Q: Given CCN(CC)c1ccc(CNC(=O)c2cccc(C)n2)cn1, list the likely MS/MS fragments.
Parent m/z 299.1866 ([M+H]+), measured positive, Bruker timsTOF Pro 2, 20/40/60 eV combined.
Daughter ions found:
93.0574; 9 = C6H7N+
94.0653; 19 = C6H8N+
107.0607; 21 = C6H7N2+
135.0920; 31 = C8H11N2+
150.0668; 20
150.1030; 25 = C8H12N3+
163.1233; 90 = C10H15N2+
178.0978; 25 = C9H12N3O+
206.1291; 22 = C11H16N3O+
299.1869; 100 = C17H23N4O+
CCS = 181.5
